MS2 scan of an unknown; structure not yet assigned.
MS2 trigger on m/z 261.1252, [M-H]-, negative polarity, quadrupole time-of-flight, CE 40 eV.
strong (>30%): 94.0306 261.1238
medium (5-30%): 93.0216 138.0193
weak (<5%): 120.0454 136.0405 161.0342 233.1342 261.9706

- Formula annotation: C14H18N2O3
- Proposed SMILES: C12CCCCC1N(C(=O)c1cc[nH]c(=O)c1)CCO2
